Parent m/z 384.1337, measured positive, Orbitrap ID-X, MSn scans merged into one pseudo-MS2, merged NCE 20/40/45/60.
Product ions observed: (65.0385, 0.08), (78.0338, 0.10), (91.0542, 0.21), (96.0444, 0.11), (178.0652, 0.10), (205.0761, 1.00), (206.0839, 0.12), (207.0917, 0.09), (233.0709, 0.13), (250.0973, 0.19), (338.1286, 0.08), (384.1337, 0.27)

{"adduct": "[M+H]+", "formula": "C23H17N3O3", "smiles": "O=C(NC(C(=O)O)c1ccccc1)c1cc(-c2ccccn2)nc2ccccc12"}
